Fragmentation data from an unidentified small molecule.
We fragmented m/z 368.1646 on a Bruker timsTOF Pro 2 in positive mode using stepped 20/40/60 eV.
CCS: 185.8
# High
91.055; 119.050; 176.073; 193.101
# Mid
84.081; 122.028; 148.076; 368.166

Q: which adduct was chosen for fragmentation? [M+H]+
Provide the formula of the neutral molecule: C17H25N3O4S
Can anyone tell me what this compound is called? N-[1-(ethanesulfonyl)piperidin-4-yl]-2-[(4-methylphenyl)formamido]acetamide
Which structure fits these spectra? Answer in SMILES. CCS(=O)(=O)N1CCC(NC(=O)CNC(=O)c2ccc(C)cc2)CC1
